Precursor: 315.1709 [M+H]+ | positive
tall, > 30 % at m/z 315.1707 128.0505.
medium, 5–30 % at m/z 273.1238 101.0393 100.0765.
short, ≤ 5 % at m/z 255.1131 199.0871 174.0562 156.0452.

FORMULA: C18H22N2O3
FRAGMENTS: 273.1238 C15H17N2O3+, 199.0871 C12H11N2O+, 156.0452 C10H6NO+, 128.0505 C9H6N+, 100.0765 C5H10NO+
DIAGNOSTIC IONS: 100.0765 = methylene-morpholinium
NAME: 2-{2-[(propan-2-yloxy)methyl]morpholine-4-carbonyl}quinoline
SMILES: CC(C)OCC1CN(C(=O)c2ccc3ccccc3n2)CCO1
INSTRUMENT: Bruker timsTOF Pro 2
COLLISION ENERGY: stepped 20/40/60 eV
CCS: 170.0
